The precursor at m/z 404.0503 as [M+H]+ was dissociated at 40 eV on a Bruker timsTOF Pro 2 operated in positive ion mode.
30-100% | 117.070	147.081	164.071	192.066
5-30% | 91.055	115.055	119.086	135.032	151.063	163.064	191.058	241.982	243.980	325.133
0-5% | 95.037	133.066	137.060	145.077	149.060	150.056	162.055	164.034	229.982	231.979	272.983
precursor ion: C19H19BrNO4+
formula: C19H18BrNO4
rdbe: 11
groups: amide; benzene ring; aryl bromide
smiles: O=C(COc1ccc2c(c1)CCC2)Nc1cc2c(cc1Br)OCCO2
